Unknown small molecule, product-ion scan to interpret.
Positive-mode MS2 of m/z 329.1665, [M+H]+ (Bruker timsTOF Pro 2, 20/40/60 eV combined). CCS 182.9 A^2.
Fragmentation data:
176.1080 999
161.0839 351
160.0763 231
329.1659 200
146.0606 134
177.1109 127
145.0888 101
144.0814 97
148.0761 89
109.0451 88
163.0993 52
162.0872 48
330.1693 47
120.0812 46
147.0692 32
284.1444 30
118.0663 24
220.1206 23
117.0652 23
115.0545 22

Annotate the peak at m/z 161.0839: C10H11NO+
Characteristic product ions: 109.0451 = fluorobenzyl
Determine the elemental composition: C19H21FN2O2
DBE: 10
Suggested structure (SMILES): COc1ccc2c(c1NCC(=O)NCc1ccc(F)cc1)CCC2
